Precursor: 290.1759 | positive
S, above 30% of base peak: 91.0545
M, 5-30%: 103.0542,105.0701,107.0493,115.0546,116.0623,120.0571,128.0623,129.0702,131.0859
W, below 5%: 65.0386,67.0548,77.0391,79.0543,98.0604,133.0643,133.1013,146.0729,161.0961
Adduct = [M+H]+
Formula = C17H23NO3
Fragments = 131.0859 C10H11+; 129.0702 C10H9+; 120.0571 C8H8O+; 116.0623 C9H8+; 115.0546 C9H7+; 107.0493 C7H7O+; 105.0701 C8H9+; 91.0545 C7H7+
Smiles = O=C(COc1ccc2c(c1)CCCC2)NC1CCOCC1
Name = N-(oxan-4-yl)-2-(5,6,7,8-tetrahydronaphthalen-2-yloxy)acetamide
Instrument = Bruker timsTOF Pro 2
Collision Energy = 60 eV
Ccs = 176.5
